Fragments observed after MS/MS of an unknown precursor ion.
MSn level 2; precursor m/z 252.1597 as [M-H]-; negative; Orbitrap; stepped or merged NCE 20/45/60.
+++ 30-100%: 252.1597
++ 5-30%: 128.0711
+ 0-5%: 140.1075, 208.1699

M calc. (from [M-H]-): 252.1597 + 1.0073 = 253.1670 Da
Note: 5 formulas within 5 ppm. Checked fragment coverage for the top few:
C8H24N5O2P +0.8 ppm, 91%
C7H20FN7O2 +2.9 ppm, 76%
C14H23NO3 -3.2 ppm, 100%
C14H23NO3 is favoured by the fragmentation data (-3.2 ppm; RDBE 4).
Fragment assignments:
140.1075 C8H14NO-, loss of C6H8O2
128.0711 C6H10NO2-, loss of C8H12O
Observed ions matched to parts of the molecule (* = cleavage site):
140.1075 *N(*)C(=O)C1C(C)(C)C1(C)C
128.0711 *N1CCC(C(=O)O)CC1
The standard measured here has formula C14H23NO3 and structure CC1(C)C(C(=O)N2CCC(C(=O)O)CC2)C1(C)C.
